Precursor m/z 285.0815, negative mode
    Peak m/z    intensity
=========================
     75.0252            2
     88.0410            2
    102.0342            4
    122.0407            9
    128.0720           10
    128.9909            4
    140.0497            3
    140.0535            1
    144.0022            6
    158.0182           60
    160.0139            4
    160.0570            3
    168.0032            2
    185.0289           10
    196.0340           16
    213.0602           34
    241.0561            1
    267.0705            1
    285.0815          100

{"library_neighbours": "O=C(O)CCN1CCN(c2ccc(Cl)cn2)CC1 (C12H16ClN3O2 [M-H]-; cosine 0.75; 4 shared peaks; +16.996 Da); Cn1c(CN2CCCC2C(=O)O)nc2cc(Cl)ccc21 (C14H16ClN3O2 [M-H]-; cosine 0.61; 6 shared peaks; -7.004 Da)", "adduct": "[M-H]-", "neutral_mass": "286.0884", "formula": "C13H16ClFN2O2", "precursor_ion": "C13H15ClFN2O2-", "rdbe": "6", "smiles": "CC(O)C(=O)NC1CCN(c2ccc(Cl)c(F)c2)C1", "instrument": "Bruker timsTOF Pro 2", "collision_energy": "20/40/60 eV combined", "ccs": "166.9"}
